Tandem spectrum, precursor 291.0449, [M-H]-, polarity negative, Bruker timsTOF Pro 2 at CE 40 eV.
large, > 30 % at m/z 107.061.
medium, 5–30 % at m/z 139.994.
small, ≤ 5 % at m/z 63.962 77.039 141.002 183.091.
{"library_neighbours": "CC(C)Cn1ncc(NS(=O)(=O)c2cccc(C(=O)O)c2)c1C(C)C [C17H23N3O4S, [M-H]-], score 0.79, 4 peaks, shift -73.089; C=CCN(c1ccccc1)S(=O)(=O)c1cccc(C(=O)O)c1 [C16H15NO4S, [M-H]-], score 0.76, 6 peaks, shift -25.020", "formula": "C13H12N2O4S", "smiles": "Cc1cccnc1NS(=O)(=O)c1cccc(C(=O)O)c1"}
